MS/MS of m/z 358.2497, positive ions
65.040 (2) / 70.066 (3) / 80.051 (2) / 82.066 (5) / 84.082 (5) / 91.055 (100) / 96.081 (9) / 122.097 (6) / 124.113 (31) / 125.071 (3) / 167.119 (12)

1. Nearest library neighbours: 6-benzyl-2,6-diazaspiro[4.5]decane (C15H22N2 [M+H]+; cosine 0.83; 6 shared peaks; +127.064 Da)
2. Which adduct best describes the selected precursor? [M+H]+
3. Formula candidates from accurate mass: C21H31N3O2 (+2.2 ppm), C16H32ClN7 (+4.6 ppm), C10H31N9O5 (-6.7 ppm); 22 CHNOPSFCl formulas within 10 ppm
4. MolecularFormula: C21H31N3O2
5. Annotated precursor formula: C21H32N3O2+
6. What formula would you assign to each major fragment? 167.119 C9H15N2O+; 124.113 C8H14N+; 122.097 C8H12N+; 96.081 C6H10N+; 91.055 C7H7+
7. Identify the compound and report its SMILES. C1CC1N1CCC(NC(=O)N2CCC(OCc3ccccc3)CC2)CC1
8. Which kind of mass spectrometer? Bruker timsTOF Pro 2
9. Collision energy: 60 eV
10. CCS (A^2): 192.7
